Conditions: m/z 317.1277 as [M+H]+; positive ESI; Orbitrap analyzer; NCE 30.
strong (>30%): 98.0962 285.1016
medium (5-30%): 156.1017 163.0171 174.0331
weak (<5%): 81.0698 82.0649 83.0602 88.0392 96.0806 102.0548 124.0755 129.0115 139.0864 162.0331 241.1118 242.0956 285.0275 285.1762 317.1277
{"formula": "C12H20N4O4S", "smiles": "COC(=O)N1CCC(CNS(=O)(=O)c2cn(C)cn2)CC1"}
